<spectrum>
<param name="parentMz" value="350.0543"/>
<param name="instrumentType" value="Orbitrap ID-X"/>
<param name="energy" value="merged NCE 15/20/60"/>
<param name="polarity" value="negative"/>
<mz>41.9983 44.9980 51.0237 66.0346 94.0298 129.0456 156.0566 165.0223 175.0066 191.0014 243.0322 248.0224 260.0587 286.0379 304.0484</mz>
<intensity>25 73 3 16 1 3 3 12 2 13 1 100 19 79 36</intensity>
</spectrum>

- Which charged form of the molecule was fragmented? [M+HCOO]-
- Which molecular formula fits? C14H12ClN3O3
- Proposed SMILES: Cc1c(N2C(=O)C3C(O)CCN3C2=O)ccc(C#N)c1Cl
